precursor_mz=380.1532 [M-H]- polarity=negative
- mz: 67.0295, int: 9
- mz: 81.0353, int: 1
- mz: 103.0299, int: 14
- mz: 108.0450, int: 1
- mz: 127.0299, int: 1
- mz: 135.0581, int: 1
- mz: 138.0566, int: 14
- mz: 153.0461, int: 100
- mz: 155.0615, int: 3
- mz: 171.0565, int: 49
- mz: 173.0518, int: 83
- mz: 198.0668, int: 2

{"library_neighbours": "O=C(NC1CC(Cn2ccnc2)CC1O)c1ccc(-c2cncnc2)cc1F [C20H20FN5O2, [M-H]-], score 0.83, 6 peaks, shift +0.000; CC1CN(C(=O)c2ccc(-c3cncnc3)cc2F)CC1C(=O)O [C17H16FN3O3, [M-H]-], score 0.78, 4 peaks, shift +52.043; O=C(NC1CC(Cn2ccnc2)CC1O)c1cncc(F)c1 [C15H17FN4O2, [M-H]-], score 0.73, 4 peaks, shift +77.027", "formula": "C20H20FN5O2", "fragments": "173.0518 C10H6FN2-, 171.0565 C10H7N2O-, 155.0615 C10H7N2-, 153.0461 C10H5N2-, 138.0566 C7H8NO2-, 67.0295 C3H3N2-", "smiles": "O=C(NC1CC(Cn2cccn2)CC1O)c1ccc(-c2cncnc2)cc1F", "instrument": "Bruker timsTOF Pro 2", "collision_energy": "40 eV", "ccs": "197.6"}
